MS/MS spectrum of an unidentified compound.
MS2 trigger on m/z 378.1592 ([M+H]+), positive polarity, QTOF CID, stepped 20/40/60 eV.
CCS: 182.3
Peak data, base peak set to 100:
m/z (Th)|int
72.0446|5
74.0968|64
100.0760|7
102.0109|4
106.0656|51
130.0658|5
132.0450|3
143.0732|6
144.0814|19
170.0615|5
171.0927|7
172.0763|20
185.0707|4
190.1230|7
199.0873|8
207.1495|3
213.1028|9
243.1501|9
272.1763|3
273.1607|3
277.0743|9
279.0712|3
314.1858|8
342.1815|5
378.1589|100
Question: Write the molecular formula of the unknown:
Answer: C19H24ClN3O3
Question: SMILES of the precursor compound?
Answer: C(C)N(CC)C(=O)Cc1ccc(NC(=O)CCc2c(C)noc2Cl)cc1
